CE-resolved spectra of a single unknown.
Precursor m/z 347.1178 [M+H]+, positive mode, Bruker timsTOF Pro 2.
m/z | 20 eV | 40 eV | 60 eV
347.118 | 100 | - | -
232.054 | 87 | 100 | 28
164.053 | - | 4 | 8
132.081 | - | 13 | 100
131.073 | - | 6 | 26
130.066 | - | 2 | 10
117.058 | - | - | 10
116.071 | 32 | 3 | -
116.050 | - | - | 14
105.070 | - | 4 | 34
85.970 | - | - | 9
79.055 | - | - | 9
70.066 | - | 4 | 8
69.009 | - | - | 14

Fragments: 232.054 C11H10N3OS+; 116.071 C5H10NO2+; 105.070 C8H9+; 69.009 C2HN2O+
Formula: C16H18N4O3S
Smiles: Cc1cc(C)cc(-c2nnc(NC(=O)N3CCC(C(=O)O)C3)s2)c1
